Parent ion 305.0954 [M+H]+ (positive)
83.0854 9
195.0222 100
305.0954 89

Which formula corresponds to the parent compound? C15H16N2O3S
Count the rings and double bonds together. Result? 9
Give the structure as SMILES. O=C(Nc1nc2cc3c(cc2s1)OCO3)C1CCCCC1
Which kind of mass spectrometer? Orbitrap ID-X
CE: NCE 20
